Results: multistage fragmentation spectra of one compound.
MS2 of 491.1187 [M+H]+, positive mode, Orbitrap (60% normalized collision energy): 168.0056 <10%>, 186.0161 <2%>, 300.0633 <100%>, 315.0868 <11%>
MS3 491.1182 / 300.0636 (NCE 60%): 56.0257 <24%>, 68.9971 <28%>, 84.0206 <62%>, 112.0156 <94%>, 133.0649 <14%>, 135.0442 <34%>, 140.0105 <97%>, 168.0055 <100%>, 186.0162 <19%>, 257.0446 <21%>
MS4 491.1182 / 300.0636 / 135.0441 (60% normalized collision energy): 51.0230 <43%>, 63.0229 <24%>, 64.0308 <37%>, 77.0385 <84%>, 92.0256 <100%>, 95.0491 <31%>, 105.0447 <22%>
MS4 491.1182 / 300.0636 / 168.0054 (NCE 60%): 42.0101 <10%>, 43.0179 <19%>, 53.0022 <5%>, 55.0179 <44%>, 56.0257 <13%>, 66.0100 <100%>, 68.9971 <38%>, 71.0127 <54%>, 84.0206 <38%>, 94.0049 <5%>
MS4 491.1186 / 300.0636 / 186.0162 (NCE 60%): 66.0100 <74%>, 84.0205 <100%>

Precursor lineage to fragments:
C23H23O12+, minus C7H11O6 gives C16H12O6+
Deduce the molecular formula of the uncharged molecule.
C23H22O12
Compound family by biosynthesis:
Shikimates and Phenylpropanoids > Flavonoids
So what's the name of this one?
Comanthoside B
Give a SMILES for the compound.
COc1ccc(-c2cc(=O)c3c(O)c(OC)c(OC4OC(C(=O)O)C(O)C(O)C4O)cc3o2)cc1
Which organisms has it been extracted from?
Comanthosphace japonica
